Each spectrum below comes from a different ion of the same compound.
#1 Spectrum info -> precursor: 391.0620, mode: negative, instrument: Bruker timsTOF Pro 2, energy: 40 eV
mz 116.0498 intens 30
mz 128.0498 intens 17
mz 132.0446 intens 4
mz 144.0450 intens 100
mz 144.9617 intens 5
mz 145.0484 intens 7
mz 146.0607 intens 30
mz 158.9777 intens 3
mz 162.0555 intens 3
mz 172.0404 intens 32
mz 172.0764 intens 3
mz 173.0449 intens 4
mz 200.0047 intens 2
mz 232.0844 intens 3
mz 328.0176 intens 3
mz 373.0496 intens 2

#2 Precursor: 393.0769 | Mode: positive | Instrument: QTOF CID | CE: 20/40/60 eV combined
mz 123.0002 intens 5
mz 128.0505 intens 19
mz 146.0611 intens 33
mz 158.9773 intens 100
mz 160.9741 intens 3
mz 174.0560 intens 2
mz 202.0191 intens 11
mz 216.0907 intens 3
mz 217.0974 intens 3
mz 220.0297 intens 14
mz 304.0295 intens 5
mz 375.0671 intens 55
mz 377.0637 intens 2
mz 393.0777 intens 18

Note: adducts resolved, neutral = 392.0693 from 391.0620 as [M-H]-; 392.0696 from 393.0769 as [M+H]+.
{"formula": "C19H18Cl2N2O3", "fragments": "from the [M-H]- precursor, 172.0404 C10H6NO2-; 146.0607 C9H8NO-; 144.0450 C9H6NO-; 128.0498 C9H6N-; 116.0498 C8H6N-", "smiles": "O=C1Nc2ccccc2C1CC(=O)N(CCO)Cc1ccc(Cl)c(Cl)c1"}
